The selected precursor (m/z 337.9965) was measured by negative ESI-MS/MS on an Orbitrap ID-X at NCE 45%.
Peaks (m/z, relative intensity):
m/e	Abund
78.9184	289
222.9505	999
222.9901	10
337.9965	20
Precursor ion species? [M-H]-. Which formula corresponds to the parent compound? C13H14BrN3OS. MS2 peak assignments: 78.9184 Br-. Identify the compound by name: 2-bromo-N-(3-tert-butyl-1,2,4-thiadiazol-5-yl)benzamide. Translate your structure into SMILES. C(C)(C)(C)c1nsc(NC(=O)c2ccccc2Br)n1.
